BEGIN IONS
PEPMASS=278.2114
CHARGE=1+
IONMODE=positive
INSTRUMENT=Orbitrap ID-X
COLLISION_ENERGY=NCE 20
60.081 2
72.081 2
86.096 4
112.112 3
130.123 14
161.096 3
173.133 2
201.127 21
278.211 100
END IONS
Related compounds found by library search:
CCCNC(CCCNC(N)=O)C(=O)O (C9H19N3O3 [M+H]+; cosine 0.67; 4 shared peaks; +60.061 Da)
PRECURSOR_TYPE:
[M+H]+
Which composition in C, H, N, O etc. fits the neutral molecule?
C17H27NO2
Name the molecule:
Zenidolol
Translate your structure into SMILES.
C(O)(COc1ccc(C)c2c1CCC2)C(C)NC(C)C
